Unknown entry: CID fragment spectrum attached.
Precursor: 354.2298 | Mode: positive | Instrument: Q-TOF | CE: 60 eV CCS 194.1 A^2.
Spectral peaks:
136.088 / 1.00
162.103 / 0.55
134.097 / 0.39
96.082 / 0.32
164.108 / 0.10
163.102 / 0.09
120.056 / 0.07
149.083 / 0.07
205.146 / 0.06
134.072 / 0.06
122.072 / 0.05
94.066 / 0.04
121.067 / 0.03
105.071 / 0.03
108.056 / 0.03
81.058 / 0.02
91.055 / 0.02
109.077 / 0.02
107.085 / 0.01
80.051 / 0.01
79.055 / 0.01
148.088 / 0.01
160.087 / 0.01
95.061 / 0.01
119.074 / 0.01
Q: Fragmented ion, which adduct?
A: [M+H]+
Q: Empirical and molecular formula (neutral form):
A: C20H27N5O
Q: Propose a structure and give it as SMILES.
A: c1c(C)cc(C)cc1NC(=O)CN1CCCC(c2nncn2C2CC2)C1
